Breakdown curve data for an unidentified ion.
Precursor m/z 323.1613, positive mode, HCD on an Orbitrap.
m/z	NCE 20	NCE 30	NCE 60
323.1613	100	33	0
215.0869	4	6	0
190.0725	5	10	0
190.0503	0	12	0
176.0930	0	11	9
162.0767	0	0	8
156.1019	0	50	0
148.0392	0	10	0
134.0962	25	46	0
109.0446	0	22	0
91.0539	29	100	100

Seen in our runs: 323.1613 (C17H19N6O+) tops the low-energy scan, 91.0539 (C7H7+) tops the high-energy scan.
State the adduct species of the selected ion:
[M+H]+
Product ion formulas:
176.0930 C8H10N5+, 134.0962 C9H12N+, 91.0539 C7H7+
State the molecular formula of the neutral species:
C17H18N6O
Inferred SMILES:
Cn1ncc2c(N3CCN(Cc4ccccc4)C(=O)C3)ncnc21
